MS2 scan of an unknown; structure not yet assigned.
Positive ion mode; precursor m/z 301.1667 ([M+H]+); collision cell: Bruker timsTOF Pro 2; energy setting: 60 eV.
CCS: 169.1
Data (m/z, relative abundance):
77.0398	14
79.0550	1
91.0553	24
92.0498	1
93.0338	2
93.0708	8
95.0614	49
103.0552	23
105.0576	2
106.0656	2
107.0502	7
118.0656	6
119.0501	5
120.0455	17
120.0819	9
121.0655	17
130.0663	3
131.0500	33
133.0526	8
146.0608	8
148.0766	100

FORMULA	C16H20N4O2
SMILES	CN(Cc1ccn(C)n1)C(=O)C1NCCOc2ccccc21
NAME	N-methyl-N-[(1-methyl-1H-pyrazol-3-yl)methyl]-2,3,4,5-tetrahydro-1,4-benzoxazepine-5-carboxamide
